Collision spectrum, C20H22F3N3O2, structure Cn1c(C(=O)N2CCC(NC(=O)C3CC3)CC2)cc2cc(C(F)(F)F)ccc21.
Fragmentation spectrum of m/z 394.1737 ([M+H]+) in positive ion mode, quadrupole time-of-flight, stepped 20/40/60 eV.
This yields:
127.087:14[C6H11N2O+] 157.027:39 195.114:6[C10H15N2O2+] 198.053:8[C10H7F3N+] 212.069:7 226.048:100[C11H7F3NO+] 326.148:6[C16H19F3N3O+] 394.174:30[C20H23F3N3O2+]
CCS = 193.5
